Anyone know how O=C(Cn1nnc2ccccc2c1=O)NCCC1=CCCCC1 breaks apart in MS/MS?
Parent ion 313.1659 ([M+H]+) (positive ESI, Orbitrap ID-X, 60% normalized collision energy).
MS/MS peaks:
67.054 100 C5H7+
132.044 47
81.069 26 C6H9+
124.112 23 C8H14N+
79.054 15 C6H7+
55.054 12 C4H7+
121.028 12
95.085 12 C7H11+
91.054 12 C7H7+
109.101 9 C8H13+
150.054 8
95.049 8 C6H7O+
105.033 8 C7H5O+
134.060 7
104.049 5 C7H6N+
93.069 4 C7H9+
